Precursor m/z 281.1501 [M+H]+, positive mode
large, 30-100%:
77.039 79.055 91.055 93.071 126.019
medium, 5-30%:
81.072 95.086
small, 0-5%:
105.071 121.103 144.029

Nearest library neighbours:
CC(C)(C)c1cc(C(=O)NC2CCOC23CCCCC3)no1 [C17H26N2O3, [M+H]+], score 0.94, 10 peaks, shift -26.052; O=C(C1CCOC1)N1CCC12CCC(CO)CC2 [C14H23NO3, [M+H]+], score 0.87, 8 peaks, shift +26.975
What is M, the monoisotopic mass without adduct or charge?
280.1423
Molecular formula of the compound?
C14H20N2O4
Substructures:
amide; alcohol
Molecular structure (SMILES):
O=C(NC1CCOC12CCCCC2)c1cc(CO)on1
Identity:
5-(hydroxymethyl)-N-{1-oxaspiro[4.5]decan-4-yl}-1,2-oxazole-3-carboxamide
Instrument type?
Bruker timsTOF Pro 2
Collision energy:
60 eV
Collision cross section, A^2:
164.8
